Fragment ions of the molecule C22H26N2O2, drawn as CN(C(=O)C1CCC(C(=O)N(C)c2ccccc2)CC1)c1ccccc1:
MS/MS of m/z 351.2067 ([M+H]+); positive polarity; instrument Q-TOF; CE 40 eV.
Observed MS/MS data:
81.0701:8 93.0573:7 106.0653:26 108.0810:30 109.0650:6 134.0605:100 183.1048:5 198.1285:27 216.1389:27
